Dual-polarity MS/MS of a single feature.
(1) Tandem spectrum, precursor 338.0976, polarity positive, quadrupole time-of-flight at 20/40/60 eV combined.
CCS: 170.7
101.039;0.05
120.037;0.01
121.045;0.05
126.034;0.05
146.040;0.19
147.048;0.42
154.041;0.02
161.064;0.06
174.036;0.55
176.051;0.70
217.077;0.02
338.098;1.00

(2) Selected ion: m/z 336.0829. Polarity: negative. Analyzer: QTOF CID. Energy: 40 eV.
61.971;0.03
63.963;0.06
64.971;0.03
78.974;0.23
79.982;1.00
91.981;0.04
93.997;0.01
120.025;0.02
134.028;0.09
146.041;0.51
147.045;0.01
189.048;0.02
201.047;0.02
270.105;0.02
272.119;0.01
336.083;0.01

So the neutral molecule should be 337.0903 from 338.0976 as [M+H]+; 337.0902 from 336.0829 as [M-H]-.
FORMULA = C15H16FN3O3S
FRAGMENTS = from the [M+H]+ precursor, 176.051 C10H7FNO+; 146.040 C9H5FN+; 126.034 C9H4N+
SMILES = NS(=O)(=O)CC1CCN(C(=O)c2ccc(F)c3ccncc23)C1
NAME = [1-(5-fluoroisoquinoline-8-carbonyl)pyrrolidin-3-yl]methanesulfonamide
